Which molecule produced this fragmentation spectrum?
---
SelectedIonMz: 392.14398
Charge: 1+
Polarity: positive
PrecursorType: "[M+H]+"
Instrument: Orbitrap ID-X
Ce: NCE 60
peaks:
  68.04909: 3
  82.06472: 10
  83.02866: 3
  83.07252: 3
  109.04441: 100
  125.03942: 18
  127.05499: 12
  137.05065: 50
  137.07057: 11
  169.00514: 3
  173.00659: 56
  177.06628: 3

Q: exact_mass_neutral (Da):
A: 391.1366
Q: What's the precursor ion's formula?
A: C19H23FN3O3S+
Q: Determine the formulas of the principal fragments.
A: 173.00659 C7H6FO2S+; 137.07057 C7H9N2O+; 109.04441 C7H6F+; 82.06472 C5H8N+; 68.04909 C4H6N+
Q: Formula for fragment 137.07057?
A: C7H9N2O+
Q: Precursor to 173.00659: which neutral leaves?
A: C12H17N3O
Q: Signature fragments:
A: 109.04441 = fluorobenzyl
Q: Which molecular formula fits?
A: C19H22FN3O3S
Q: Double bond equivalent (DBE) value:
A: 10
Q: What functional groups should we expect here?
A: sulfonamide, benzene ring, pyrrolidine, aryl fluoride
Q: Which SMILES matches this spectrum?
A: Cc1cc(F)ccc1S(=O)(=O)N1CCC(COc2ccc(C3CC3)nn2)C1
